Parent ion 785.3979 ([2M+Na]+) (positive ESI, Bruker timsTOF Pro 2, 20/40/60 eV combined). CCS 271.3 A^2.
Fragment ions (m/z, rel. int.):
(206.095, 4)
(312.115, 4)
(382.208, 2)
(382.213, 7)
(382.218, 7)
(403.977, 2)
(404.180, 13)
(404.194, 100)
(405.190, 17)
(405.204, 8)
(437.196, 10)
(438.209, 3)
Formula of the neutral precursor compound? C20H26F3N3O. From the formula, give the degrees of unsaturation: 8. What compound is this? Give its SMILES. Cc1cc(C)cc(CCNC(=O)C(C)c2c(C)nn(CC(F)(F)F)c2C)c1.
